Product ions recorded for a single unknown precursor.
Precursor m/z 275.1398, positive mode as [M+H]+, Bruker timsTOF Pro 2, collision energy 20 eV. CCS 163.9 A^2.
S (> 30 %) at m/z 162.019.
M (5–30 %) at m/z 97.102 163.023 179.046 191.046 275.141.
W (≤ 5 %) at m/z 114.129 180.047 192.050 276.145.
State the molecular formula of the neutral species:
C15H18N2O3
Substructures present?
amide; benzene ring
Structure, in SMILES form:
CC(C)C1(CNC(=O)c2cccc3oc(=O)[nH]c23)CC1
